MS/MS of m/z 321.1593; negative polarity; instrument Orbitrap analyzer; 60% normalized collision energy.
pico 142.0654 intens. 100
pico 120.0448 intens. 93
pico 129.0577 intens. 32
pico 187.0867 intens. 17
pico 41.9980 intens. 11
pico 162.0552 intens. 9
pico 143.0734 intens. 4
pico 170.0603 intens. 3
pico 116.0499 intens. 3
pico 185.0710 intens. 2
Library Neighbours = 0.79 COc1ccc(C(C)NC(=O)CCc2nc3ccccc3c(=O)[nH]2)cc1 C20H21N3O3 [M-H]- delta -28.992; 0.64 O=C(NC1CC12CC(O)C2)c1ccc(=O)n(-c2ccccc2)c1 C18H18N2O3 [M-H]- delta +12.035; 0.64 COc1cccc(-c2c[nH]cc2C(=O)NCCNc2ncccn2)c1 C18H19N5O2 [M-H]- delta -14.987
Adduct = [M-H]-
Candidate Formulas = C13H19FN8O (0.0 ppm), C15H22F4N2O (-0.8 ppm), C15H23ClN6 (-2.2 ppm), C8H19F5N8 (+4.0 ppm), C20H22N2O2 (-4.8 ppm); 15 CHNOPSFCl formulas within 5 ppm
Formula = C20H22N2O2
Smiles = CCOc1ccc(CNC(=O)CCc2cccc3[nH]ccc23)cc1
Name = N-[(4-ETHOXYPHENYL)METHYL]-3-(1H-INDOL-4-YL)PROPANAMIDE
